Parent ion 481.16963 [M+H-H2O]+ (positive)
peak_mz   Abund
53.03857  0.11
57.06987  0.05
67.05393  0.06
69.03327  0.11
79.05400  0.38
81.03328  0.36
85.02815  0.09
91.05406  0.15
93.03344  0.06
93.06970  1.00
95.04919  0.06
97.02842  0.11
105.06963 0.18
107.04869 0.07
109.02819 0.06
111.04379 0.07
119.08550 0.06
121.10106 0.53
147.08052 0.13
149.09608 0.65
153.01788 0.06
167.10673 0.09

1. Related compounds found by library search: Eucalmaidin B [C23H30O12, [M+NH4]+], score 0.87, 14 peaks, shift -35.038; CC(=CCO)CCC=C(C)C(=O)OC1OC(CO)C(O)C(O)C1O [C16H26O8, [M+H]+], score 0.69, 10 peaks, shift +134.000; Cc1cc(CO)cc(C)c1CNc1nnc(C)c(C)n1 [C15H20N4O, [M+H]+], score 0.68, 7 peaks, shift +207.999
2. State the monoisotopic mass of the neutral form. 498.1737
3. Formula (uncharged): C23H30O12
4. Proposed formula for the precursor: C23H29O11+
5. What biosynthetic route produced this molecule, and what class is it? Shikimates and Phenylpropanoids > Phenolic acids (C6-C1)
6. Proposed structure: CC(C)(O)C1CC=C(C(=O)OCC2OC(Oc3cc(C(=O)O)cc(O)c3O)C(O)C(O)C2O)CC1
7. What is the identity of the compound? cypellocarpin A
8. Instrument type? Orbitrap ID-X
9. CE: 60% (normalized)
